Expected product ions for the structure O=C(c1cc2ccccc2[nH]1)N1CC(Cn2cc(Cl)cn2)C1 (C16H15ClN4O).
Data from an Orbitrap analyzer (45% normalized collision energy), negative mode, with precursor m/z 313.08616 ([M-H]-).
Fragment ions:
s, 30-100%: [100.99051 [C3H2ClN2-] 116.04990 [C8H6N-] 171.05543 [C10H7N2O-]]
m, 5-30%: [41.99799 [CNO-]]
w, 0-5%: [313.08520 [C16H14ClN4O-] 144.04481 [C9H6NO-] 158.06085 [C10H8NO-] 159.05548 [C9H7N2O-]]
